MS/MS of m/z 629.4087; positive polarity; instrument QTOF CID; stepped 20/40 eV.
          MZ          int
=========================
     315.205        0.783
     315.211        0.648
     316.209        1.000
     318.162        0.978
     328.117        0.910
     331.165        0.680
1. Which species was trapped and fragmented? [2M+H]+
2. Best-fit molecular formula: C19H26N2O2
3. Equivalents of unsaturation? 8
